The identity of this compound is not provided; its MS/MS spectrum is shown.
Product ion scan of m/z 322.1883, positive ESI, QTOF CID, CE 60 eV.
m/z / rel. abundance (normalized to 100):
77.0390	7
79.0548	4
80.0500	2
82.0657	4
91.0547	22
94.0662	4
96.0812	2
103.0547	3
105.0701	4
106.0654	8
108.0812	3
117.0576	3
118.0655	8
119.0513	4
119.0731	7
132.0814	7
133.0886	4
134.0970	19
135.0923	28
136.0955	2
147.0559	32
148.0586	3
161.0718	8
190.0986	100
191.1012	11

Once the [M+H]+ adduct is accounted for, M = 322.1883 - 1.0073 = 321.1810 Da.
A 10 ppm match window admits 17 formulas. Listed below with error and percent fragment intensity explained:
C15H23N5O3 +2.9 ppm, 91%
C13H20FN9 -4.8 ppm, 45%
C9H24N9O2P +6.1 ppm, 76%
C20H23N3O -9.6 ppm, 91%
Candidates C15H23N5O3 and C20H23N3O explain the spectrum equally; C15H23N5O3 is correct (+2.9 ppm, RDBE 7).
Product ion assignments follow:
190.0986 C10H12N3O+, loss of C5H12N2O2
161.0718 C9H9N2O+, loss of C6H15N3O2
147.0559 C8H7N2O+, loss of C7H17N3O2
135.0923 C8H11N2+, loss of C7H13N3O3
119.0731 C8H9N+, loss of C7H15N4O3
118.0655 C8H8N+, loss of C7H16N4O3
106.0654 C7H8N+, loss of C8H16N4O3
79.0548 C6H7+, loss of C9H17N5O3
77.0390 C6H5+, loss of C9H19N5O3
Here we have 3-{1-[2-(morpholin-4-yl)-2-oxoethyl]piperidin-3-yl}-1H-pyrazole-5-carboxamide, C15H23N5O3, whose SMILES is NC(=O)c1cc(C2CCCN(CC(=O)N3CCOCC3)C2)n[nH]1.
